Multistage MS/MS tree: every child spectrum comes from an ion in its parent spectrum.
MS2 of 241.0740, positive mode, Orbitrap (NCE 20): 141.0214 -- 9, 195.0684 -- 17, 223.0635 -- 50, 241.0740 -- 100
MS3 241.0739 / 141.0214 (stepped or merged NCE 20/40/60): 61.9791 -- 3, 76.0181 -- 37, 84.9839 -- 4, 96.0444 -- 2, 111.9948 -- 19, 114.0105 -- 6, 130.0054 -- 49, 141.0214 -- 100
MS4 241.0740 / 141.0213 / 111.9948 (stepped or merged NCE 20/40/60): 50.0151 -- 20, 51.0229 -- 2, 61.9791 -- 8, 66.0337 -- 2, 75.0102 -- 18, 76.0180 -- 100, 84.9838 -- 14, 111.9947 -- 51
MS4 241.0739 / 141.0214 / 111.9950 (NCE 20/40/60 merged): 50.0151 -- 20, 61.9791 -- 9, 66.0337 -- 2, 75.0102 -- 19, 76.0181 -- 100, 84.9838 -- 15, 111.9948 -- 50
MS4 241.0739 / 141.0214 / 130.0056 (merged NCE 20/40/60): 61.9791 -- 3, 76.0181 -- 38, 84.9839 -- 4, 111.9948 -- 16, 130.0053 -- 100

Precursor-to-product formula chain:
C11H14ClN2O2+, minus C5H8O2 gives C6H6ClN2+, minus CH3N gives C5H3ClN+
C11H14ClN2O2+, minus C5H8O2 gives C6H6ClN2+, minus CH3N gives C5H3ClN+
- Ion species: [M+H]+
- So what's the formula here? C11H13ClN2O2
- Report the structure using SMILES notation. O=C(O)C1CCN(c2ccc(Cl)cn2)CC1
